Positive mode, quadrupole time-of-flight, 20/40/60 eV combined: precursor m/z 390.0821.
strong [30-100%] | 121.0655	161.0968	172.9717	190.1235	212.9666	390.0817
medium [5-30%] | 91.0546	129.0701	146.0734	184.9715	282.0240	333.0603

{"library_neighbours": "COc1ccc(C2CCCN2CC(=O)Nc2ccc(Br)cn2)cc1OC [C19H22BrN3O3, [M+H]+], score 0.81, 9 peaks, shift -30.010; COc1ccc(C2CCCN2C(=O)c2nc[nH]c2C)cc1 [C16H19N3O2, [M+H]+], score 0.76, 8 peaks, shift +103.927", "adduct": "[M+H]+", "neutral_mass": "389.0739", "formula": "C18H20BrN3O2", "diagnostic_ions": "91.0546 = benzyl/tropylium", "groups": "amide, methoxy, tertiary amine, benzene ring, pyridine, pyrrolidine, aryl bromide", "smiles": "COc1ccc(C2CCCN2CC(=O)Nc2ccc(Br)cn2)cc1"}
